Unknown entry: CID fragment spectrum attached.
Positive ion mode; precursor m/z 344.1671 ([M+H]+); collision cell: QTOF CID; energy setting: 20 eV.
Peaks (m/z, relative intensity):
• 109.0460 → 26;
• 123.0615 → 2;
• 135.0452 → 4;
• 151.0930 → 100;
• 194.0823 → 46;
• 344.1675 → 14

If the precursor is [M+H]+, then M = 344.1671 - 1.0073 = 343.1598 Da.
Taking C20H22FNO3 from the 45 candidates at 10 ppm (+4.2 ppm error, RDBE 10).
Assigned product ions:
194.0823 C10H12NO3+, loss of C10H11F
151.0930 C10H12F+, loss of C10H11NO3
109.0460 C7H6F+, loss of C13H17NO3; fluorobenzyl
Matched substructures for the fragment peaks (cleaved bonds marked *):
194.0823 *N(C)C(=O)Cc1ccc2c(c1)OCO2
151.0930 *C(c1ccc(F)cc1)C(C)C
109.0460 *C(*)c1ccc(F)cc1
Output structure c12ccc(CC(=O)N(C)C(c3ccc(F)cc3)C(C)C)cc1OCO2, formula C20H22FNO3.
